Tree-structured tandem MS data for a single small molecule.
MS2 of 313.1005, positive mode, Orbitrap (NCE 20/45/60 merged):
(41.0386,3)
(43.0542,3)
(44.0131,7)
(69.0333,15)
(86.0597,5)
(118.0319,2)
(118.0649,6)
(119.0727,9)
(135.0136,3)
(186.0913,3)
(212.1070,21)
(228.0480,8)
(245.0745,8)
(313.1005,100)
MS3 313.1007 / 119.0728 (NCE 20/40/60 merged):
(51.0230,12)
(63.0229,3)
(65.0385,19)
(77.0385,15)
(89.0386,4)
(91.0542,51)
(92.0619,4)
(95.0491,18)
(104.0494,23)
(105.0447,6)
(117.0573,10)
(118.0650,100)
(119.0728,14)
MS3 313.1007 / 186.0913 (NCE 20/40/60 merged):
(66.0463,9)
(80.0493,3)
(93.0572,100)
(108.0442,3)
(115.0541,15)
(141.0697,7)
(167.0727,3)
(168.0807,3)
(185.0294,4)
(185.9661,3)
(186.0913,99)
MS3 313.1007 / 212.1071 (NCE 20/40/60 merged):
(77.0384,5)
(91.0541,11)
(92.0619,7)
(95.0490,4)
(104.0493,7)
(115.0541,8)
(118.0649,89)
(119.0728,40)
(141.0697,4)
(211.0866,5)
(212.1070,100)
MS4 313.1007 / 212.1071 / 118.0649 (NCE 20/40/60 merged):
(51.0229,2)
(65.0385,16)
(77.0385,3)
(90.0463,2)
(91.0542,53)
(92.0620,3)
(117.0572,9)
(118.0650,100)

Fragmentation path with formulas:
C17H17N2O2S+, minus C9H8NO2S gives C8H9N+
C17H17N2O2S+, minus C5H5NOS gives C12H12NO+
C17H17N2O2S+, minus C3H3NOS gives C14H14NO+, minus C6H6O gives C8H8N+
Adduct: [M+H]+
Formula: C17H16N2O2S
Smiles: CC1CC(=O)NC(=S)N1c1ccc(Oc2ccccc2)cc1
